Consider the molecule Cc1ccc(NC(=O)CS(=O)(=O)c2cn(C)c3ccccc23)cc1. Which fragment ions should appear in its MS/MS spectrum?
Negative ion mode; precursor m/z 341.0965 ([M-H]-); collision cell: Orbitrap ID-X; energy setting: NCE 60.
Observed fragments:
>30% at m/z 129.0576 [C9H7N-],63.9618 [O2S-].
5-30% at m/z 234.0229 [C11H8NO3S-],208.0427 [C10H10NO2S-],144.0810,142.0653,130.0654 [C9H8N-],78.9852 [CH3O2S-],76.9696 [CHO2S-].
<5% at m/z 158.0604,128.0501 [C9H6N-],106.0656 [C7H8N-].
